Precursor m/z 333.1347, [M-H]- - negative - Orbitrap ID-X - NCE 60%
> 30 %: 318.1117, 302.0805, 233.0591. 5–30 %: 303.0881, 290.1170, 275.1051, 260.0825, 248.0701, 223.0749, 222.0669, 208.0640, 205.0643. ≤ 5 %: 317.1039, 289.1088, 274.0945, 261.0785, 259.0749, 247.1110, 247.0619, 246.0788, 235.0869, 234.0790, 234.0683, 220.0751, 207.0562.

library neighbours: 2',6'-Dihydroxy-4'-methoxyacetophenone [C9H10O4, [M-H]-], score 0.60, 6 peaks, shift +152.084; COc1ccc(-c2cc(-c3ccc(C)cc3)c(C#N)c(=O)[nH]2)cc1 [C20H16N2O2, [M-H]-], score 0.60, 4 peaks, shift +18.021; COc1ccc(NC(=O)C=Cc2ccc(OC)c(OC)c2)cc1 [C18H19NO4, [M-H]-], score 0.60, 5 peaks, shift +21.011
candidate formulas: C14H19ClN8 (-0.4 ppm), C19H18N4O2 (-3.0 ppm), C10H20FN8O2P (-3.3 ppm); 28 CHNOPSFCl formulas within 5 ppm
formula: C19H18N4O2
rdbe: 13
class: Organoheterocyclic compounds > Benzimidazoles > Phenylbenzimidazoles
smiles: COc1ccc(-c2nc3ccc(C4=NNC(=O)CC4C)cc3[nH]2)cc1
name: pimobendan
